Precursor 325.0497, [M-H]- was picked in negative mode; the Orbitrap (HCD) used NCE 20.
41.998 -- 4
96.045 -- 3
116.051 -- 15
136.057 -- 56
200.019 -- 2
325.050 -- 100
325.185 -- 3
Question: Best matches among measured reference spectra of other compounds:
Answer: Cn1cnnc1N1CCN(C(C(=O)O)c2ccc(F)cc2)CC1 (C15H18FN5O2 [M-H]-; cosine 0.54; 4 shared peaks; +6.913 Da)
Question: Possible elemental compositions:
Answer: C11H16F2N2O3S2 (-0.2 ppm), C12H9F3N6S (+2.5 ppm), C11H11ClF4N4O (+3.8 ppm); 50 CHNOPSFCl formulas within 5 ppm
Question: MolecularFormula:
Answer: C11H16F2N2O3S2
Question: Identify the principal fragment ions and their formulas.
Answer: 136.057 C5H8F2NO-, 116.051 C5H7FNO-, 96.045 C5H6NO-, 41.998 CNO-
Question: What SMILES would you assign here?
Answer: C(Cc1scnc1C)S(=O)(=O)NC(=O)C(C)C(C)(F)F
